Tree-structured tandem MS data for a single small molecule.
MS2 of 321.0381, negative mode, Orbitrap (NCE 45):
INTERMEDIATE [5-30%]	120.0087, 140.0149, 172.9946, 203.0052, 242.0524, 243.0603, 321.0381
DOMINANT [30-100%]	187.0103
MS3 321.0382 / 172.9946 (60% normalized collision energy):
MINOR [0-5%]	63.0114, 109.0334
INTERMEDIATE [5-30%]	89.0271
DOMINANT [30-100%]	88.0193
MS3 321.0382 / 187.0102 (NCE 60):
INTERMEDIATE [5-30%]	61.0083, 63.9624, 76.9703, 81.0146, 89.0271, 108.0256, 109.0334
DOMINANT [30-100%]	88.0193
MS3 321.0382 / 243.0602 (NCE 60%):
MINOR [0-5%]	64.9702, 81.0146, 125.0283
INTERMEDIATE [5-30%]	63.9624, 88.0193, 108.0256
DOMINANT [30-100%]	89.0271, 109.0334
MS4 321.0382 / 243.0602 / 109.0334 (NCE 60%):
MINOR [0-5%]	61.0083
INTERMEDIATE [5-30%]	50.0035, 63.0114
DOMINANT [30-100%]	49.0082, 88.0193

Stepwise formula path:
C11H14FN2O4S2-, minus CH2O2S gives C10H12FN2O2S-
Question: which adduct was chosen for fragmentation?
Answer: [M-H]-
Question: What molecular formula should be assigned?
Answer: C11H15FN2O4S2
Question: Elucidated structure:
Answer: CS(=O)(=O)Nc1ccc(S(=O)(=O)N2CCCC2)c(F)c1
